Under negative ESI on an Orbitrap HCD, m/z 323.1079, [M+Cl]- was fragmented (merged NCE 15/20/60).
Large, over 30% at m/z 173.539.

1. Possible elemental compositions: C11H22F2O6 (+0.2 ppm), C15H17FN4O (-0.5 ppm), C8H14F2N10 (+4.9 ppm); 13 CHNOPSFCl formulas within 5 ppm
2. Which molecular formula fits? C15H17FN4O
